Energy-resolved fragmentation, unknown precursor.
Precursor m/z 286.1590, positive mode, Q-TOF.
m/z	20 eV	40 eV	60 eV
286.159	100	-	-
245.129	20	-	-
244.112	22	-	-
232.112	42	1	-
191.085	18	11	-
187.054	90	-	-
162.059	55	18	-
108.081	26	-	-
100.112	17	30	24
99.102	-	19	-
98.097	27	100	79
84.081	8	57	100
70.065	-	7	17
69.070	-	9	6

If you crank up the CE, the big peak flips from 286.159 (C13H24N3O2S+) to 84.081 (C5H10N+).
Which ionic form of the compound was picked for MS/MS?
[M+H]+
Peak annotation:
244.112 C10H18N3O2S+; 232.112 C9H18N3O2S+; 191.085 C7H15N2O2S+; 187.054 C7H11N2O2S+; 162.059 C6H12NO2S+; 108.081 C7H10N+; 100.112 C6H14N+; 98.097 C6H12N+
Elemental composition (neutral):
C13H23N3O2S
Suggested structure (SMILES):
CC1CCCN(S(=O)(=O)N(CCC#N)CC2CC2)C1
